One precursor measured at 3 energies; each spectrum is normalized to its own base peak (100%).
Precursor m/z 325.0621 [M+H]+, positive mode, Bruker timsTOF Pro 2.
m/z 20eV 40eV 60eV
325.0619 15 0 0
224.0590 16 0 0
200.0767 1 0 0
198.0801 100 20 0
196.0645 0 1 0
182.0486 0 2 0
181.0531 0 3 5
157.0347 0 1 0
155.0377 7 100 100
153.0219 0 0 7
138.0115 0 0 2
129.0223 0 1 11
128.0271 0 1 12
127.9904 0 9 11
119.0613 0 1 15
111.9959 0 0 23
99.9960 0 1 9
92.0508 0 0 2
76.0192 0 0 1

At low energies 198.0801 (C9H13ClN3+) dominates the spectrum; 155.0377 (C7H8ClN2+) does so at high energies.
fragments: 224.0590 C10H11ClN3O+, 198.0801 C9H13ClN3+, 155.0377 C7H8ClN2+, 129.0223 C5H6ClN2+, 127.9904 C5H3ClNO+, 111.9959 C5H3ClN+
formula: C14H14Cl2N4O
smiles: O=C(c1cc(Cl)c[nH]1)N1CCN(c2ncccc2Cl)CC1
